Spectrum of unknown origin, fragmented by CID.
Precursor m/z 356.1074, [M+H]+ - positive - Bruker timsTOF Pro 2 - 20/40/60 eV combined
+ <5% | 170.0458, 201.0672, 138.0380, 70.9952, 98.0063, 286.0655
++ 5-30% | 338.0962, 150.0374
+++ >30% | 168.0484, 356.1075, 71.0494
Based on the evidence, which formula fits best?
C18H17N3O3S
Translate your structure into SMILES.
c1cnc(Oc2cccc(OCc3csc(C4CCCO4)n3)c2)nc1
